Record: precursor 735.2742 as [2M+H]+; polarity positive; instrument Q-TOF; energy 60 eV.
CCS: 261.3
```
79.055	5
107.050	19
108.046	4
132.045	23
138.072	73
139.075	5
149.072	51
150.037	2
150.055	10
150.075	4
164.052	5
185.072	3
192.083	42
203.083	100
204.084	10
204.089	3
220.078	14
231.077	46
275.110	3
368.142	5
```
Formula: C20H18FN3O3
Groups: lactam, benzene ring, aryl fluoride
Smiles: Cc1cc(N2CC(c3nc(COc4ccccc4)no3)CC2=O)ccc1F
Name: 1-(4-fluoro-3-methylphenyl)-4-[3-(phenoxymethyl)-1,2,4-oxadiazol-5-yl]pyrrolidin-2-one
